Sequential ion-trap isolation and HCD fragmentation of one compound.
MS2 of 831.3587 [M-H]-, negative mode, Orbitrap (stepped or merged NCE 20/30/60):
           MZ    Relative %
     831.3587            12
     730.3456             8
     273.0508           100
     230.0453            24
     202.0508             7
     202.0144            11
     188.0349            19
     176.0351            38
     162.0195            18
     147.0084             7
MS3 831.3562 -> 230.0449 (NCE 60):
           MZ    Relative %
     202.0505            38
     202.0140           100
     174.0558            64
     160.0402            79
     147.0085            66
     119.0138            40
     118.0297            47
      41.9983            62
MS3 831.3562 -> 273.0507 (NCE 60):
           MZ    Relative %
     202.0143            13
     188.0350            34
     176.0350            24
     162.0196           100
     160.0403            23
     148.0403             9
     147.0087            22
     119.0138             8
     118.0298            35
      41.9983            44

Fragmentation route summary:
C43H47N10O8- -(C30H38N8O3)-> C13H9N2O5-
Q: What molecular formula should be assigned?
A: C43H48N10O8
Q: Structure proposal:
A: CC(=O)c1c(C)c2cnc(Nc3ccc(N4CCN(CCCCNC(=O)COc5cccc6c5C(=O)N(C5CCC(=O)NC5=O)C6=O)CC4)cn3)nc2n(C2CCCC2)c1=O
Q: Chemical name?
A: BSJ-03-204
